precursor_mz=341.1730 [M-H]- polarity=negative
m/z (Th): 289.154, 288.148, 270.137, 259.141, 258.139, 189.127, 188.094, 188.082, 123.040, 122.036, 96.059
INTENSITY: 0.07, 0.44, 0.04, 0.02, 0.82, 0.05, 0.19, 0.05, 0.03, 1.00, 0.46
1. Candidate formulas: C17H22N6O2 (-0.4 ppm), C19H25F3O2 (-1.1 ppm), C16H26N2O6 (+3.5 ppm), C17H24F6 (+6.0 ppm); 42 CHNOPSFCl formulas within 10 ppm
2. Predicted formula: C17H22N6O2
3. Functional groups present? amide; nitrile; pyrazole
4. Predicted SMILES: Cn1nccc1C1OCCCC1C(=O)Nc1cc(C)n(CCC#N)n1
5. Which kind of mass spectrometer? Bruker timsTOF Pro 2
6. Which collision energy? 40 eV
7. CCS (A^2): 190.7
